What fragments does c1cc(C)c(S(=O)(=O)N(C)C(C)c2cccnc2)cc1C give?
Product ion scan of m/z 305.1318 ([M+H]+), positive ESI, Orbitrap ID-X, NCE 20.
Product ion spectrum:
dominant (> 30 %):
305.132
intermediate (5–30 %):
121.076	108.080
minor (≤ 5 %):
136.099	106.065
